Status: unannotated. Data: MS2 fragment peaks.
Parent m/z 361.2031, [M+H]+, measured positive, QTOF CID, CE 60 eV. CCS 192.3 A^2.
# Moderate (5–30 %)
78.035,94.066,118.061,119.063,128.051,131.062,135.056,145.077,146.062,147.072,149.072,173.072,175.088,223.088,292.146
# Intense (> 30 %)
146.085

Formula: C22H24N4O
Smiles: O=C(c1ccc(N2CCC(N3CC=CC3)C2)nc1)N1CCc2ccccc21
